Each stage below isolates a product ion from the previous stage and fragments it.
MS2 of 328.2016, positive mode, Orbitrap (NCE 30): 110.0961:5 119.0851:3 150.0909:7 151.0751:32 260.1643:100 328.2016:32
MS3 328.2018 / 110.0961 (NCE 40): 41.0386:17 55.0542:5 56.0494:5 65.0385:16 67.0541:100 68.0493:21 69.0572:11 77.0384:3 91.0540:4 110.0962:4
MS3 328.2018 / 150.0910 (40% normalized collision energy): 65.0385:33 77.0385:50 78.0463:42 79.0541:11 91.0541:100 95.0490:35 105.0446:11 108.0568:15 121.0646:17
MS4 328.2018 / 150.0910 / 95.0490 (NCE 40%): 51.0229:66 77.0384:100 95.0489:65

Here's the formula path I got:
C19H26N3O2+, minus C12H14N2O2 gives C7H12N+
C19H26N3O2+, minus C10H14N2O gives C9H12NO+, minus C3H5N gives C6H7O+
Adduct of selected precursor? [M+H]+. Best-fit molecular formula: C19H25N3O2. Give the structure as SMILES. COc1cc(CN2C3CCC2CC(n2cccn2)C3)cc(OC)c1.
